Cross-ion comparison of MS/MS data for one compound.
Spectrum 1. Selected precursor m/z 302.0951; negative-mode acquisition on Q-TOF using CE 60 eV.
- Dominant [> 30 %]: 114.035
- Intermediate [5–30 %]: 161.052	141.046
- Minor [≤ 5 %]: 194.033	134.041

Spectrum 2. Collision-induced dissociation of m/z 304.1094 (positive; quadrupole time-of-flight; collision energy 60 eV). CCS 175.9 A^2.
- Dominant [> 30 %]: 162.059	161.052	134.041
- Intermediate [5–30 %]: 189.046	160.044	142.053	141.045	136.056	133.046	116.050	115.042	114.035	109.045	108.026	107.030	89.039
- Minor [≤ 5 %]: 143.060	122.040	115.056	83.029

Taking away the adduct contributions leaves 303.1024 from 302.0951 as [M-H]-, 303.1021 from 304.1094 as [M+H]+.
{"formula": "C15H14FN3O3", "fragments": "from the [M-H]- precursor, 161.052 C9H6FN2-; 141.046 C9H5N2-", "smiles": "O=C(NC1(C(=O)O)CCC1)c1ccc(-n2cccn2)c(F)c1"}
